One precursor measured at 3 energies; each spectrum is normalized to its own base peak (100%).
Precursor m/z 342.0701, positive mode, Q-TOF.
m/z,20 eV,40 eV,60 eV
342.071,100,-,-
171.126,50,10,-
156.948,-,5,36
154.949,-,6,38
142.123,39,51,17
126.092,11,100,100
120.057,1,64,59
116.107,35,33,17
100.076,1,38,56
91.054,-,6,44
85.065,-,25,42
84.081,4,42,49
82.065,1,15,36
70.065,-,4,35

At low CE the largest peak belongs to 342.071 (C15H21BrNO3+); by high CE, 126.092 (C7H12NO+) is largest.
ADDUCT	[M+H]+
FRAGMENTS	171.126 C9H17NO2+; 154.949 C6H4Br+; 142.123 C8H16NO+; 126.092 C7H12NO+; 120.057 C8H8O+; 116.107 C6H14NO+; 100.076 C5H10NO+; 91.054 C7H7+
FORMULA	C15H20BrNO3
SMILES	c1(Br)cccc(OC(C)C(=O)N2CCC(COC)C2)c1
